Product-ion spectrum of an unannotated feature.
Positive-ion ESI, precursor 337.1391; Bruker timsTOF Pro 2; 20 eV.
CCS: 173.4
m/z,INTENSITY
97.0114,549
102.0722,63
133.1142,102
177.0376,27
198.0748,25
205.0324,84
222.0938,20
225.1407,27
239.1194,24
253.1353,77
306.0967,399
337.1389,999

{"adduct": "[M+H]+", "neutral_mass": "336.1308", "precursor_ion": "C17H22FN2O2S+", "fragments": "306.0967 C16H17FNO2S+; 253.1353 C13H18FN2O2+; 133.1142 C6H14FN2+", "neutral_losses": "CH5N (methylamine) to 306.0967", "formula": "C17H21FN2O2S", "smiles": "c1(CN2CC(F)CC2CN(C)C(=O)Cc2ccoc2)cccs1"}
